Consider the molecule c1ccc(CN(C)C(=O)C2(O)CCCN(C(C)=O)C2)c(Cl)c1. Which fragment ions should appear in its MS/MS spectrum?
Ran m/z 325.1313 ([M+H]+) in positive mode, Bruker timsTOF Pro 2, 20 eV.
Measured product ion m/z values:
325.132|788
307.122|25
283.122|314
265.111|127
208.092|20
183.113|29
168.067|68
157.098|44
156.058|183
142.087|88
141.103|37
128.071|20
125.016|999
110.061|25
